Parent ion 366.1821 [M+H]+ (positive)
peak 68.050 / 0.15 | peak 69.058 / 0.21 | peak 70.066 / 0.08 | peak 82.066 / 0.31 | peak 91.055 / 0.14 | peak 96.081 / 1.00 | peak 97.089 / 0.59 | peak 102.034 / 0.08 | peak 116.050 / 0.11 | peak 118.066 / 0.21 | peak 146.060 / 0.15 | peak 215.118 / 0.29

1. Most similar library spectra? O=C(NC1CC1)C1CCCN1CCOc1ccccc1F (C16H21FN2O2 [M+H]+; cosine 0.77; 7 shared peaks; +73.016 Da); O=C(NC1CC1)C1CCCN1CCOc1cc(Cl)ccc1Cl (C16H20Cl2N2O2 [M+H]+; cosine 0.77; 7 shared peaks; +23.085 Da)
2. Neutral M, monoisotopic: 365.1739
3. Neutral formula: C21H23N3O3
4. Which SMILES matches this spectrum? COc1ccc(NC(=O)C2CCCN2CCOc2cccc(C#N)c2)cc1
5. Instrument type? Bruker timsTOF Pro 2
6. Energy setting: 60 eV
7. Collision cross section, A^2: 191.3
